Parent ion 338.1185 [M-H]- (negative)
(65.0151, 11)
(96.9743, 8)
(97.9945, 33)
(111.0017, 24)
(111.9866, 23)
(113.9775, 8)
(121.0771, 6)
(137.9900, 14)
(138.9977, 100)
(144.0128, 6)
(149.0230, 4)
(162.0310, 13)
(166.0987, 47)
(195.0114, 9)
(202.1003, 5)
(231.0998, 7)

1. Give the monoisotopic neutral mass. 339.1253
2. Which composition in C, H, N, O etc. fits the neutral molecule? C15H21N3O4S
3. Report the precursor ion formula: C15H20N3O4S-
4. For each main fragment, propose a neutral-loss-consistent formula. 144.0128 C5H6NO2S-; 138.9977 C5H3N2OS-; 137.9900 C5H2N2OS-; 121.0771 C7H9N2-; 111.9866 C4H2NOS-; 111.0017 C4H3N2S-; 97.9945 C3H2N2S-; 65.0151 C3HN2-
5. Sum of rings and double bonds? 7
6. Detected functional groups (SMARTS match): ester; amide; methoxy; thiazole
7. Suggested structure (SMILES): COC(=O)Cc1csc(NC(=O)C(NC(C)=O)C2CCCC2)n1
8. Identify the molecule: methyl 2-[2-(2-cyclopentyl-2-acetamidoacetamido)-1,3-thiazol-4-yl]acetate
9. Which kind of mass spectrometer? Bruker timsTOF Pro 2
10. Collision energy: 60 eV
11. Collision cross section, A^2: 187.1
